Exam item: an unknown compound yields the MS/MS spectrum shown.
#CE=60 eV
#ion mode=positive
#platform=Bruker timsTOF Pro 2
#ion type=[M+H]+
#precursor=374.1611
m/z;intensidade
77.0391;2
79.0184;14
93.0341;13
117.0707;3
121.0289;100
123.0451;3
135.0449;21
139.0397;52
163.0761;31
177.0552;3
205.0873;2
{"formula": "C20H23NO6", "smiles": "Cc1oc(CN(C)C(=O)CCc2ccc3c(c2)OCCCO3)cc1C(=O)O"}
